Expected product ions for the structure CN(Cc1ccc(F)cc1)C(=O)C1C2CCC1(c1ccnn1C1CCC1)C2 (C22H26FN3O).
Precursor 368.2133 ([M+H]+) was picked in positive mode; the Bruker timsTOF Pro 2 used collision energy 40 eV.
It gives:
+++ (>30%): m/z 109.0450 [C7H6F+] 133.0766 [C8H9N2+] 175.0874 [C10H11N2O+] 187.1236
++ (5-30%): m/z 131.0608 [C8H7N2+] 145.0764 [C9H9N2+] 147.0923 159.0927 201.1397 229.1345 [C14H17N2O+] 241.1148 368.2149 [C22H27FN3O+]
CCS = 190.1
